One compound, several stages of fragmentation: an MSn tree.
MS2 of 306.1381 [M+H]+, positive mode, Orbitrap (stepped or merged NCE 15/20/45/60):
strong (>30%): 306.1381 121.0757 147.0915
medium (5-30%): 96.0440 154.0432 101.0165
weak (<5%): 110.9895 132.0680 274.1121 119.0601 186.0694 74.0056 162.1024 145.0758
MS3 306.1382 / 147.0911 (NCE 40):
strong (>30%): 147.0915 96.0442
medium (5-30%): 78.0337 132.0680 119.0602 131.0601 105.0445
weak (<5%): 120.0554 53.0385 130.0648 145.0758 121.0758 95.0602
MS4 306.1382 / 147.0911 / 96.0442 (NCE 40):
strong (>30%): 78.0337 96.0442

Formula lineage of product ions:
C14H20N5OS+, minus C5H9N3OS gives C9H11N2+
Q: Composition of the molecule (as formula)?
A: C14H19N5OS
Q: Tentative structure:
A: s1nc(CCOC)nc1N1CCN(c2ccccn2)CC1
